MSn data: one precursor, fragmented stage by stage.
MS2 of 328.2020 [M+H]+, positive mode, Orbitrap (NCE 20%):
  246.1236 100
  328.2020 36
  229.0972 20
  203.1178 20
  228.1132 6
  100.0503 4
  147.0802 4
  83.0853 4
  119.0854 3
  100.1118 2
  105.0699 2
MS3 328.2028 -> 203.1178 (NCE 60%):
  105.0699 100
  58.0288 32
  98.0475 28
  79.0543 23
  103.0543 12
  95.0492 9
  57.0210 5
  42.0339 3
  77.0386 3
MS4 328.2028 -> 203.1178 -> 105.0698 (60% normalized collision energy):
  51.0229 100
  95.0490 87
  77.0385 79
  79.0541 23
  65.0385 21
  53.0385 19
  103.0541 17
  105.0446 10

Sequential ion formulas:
C19H26N3O2+ -(C7H11NO)-> C12H15N2O+ -(C4H6N2O)-> C8H9+
FORMULA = C19H25N3O2
SMILES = Cc1cccc(CCc2nc(CC(=O)NC3CCCCC3)no2)c1
NAME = N-cyclohexyl-2-{5-[2-(3-methylphenyl)ethyl]-1,2,4-oxadiazol-3-yl}acetamide
